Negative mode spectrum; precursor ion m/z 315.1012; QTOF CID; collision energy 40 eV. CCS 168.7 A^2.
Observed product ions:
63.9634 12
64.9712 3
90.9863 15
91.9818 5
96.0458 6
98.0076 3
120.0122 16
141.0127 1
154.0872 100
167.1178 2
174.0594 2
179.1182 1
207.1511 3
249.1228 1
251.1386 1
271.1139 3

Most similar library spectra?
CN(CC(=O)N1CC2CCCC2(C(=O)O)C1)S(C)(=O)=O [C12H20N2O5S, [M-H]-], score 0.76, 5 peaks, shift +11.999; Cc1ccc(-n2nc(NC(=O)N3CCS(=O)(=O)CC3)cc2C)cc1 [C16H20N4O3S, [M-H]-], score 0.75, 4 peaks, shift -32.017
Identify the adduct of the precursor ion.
[M-H]-
Neutral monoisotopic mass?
316.1093
Write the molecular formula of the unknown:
C13H20N2O5S
Structural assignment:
O=S1(=O)CCCN1CC(=O)N1CC(C(=O)O)C(C2CC2)C1
